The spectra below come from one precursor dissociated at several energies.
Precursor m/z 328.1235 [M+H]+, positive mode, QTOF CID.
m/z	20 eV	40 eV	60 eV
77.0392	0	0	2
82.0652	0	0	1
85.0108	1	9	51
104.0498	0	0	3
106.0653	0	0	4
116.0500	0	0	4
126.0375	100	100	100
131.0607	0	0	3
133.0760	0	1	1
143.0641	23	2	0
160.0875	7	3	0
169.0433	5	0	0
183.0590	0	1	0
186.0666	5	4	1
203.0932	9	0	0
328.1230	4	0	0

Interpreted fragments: 143.0641 C6H11N2S+, 126.0375 C6H8NS+. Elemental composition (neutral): C16H17N5OS. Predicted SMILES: Cc1nc(C(C)NC(=O)Nc2cnn(-c3ccccc3)c2)cs1.
